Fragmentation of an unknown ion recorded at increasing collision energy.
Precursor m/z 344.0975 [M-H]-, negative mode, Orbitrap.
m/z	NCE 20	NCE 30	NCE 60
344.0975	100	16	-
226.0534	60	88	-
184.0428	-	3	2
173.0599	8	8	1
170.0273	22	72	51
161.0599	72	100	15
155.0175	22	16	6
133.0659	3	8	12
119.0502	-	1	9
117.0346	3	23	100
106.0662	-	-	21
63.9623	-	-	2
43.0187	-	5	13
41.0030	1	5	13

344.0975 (C18H18NO4S-) is most intense at low collision energy but is overtaken by 117.0346 (C8H5O-) at high collision energy.
{"formula": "C18H19NO4S", "smiles": "Cc1cccc(S(=O)(=O)NCCC(O)c2cc3ccccc3o2)c1"}
